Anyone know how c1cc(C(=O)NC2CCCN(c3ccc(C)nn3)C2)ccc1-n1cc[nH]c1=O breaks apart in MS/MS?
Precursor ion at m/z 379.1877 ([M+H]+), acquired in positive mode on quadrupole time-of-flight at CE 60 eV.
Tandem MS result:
116.050:37[C8H6N+] 117.058:23[C8H7N+] 122.072:17[C6H8N3+] 131.061:39[C8H7N2+] 148.088:17[C8H10N3+] 159.056:71[C9H7N2O+] 176.119:16[C10H14N3+] 187.051:100[C10H7N2O2+]
Ion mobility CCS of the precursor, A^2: 185.1
